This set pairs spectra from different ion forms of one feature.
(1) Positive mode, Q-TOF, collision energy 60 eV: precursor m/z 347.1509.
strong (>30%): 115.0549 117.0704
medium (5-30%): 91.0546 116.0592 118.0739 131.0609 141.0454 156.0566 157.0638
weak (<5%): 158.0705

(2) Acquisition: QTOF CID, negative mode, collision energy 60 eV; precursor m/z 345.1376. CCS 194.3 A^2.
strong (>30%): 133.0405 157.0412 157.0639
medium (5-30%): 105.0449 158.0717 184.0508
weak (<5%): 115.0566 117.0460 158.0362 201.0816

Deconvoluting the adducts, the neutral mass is 346.1436 from 347.1509 as [M+H]+; 346.1449 from 345.1376 as [M-H]-.
{"formula": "C20H18N4O2", "fragments": "from the [M+H]+ precursor, 156.0566 C9H6N3+; 141.0454 C9H5N2+; 117.0704 C9H9+; 115.0549 C9H7+; 91.0546 C7H7+", "smiles": "NC(=O)c1ccn(-c2ccc(NC(=O)C3CCc4ccccc43)cc2)n1"}
